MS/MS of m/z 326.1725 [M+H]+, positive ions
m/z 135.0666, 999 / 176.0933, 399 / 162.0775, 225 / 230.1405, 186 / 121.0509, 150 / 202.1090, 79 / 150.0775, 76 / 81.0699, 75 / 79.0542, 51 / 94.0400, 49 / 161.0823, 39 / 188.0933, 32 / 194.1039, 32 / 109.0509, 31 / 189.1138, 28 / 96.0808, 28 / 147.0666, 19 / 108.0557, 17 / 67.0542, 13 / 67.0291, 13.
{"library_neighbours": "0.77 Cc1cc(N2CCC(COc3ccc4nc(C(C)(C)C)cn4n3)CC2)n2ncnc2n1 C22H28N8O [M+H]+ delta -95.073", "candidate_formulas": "C16H19N7O (+0.4 ppm), C18H22F3NO (-0.4 ppm), C12H24FN3O6 (+1.0 ppm), C14H29FNO2PS (+3.6 ppm); 17 CHNOPSFCl formulas within 5 ppm", "formula": "C16H19N7O", "groups": "piperidine, pyrimidine", "smiles": "Cc1nnc2c(N3CCCC(COc4ncccn4)C3)nccn12", "instrument": "Orbitrap ID-X", "collision_energy": "NCE 60"}
